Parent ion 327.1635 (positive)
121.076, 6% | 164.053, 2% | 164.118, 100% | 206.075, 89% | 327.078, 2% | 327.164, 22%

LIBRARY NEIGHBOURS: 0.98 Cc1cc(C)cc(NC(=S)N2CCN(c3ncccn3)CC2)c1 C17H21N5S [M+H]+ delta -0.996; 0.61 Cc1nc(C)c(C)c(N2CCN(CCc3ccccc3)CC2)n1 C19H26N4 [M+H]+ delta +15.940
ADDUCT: [M+H]+
FORMULA: C18H22N4S
RDBE: 10
NAME: N-(2,4-dimethylphenyl)-4-pyridin-2-ylpiperazine-1-carbothioamide
SMILES: C(=S)(Nc1ccc(C)cc1C)N1CCN(c2ccccn2)CC1
INSTRUMENT: Orbitrap ID-X
COLLISION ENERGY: NCE 15
